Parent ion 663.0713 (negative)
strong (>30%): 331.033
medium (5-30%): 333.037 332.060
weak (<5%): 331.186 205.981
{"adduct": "[2M-H]-", "formula": "C14H12N4O2S2", "instrument": "Bruker timsTOF Pro 2", "collision_energy": "20/40/60 eV combined"}
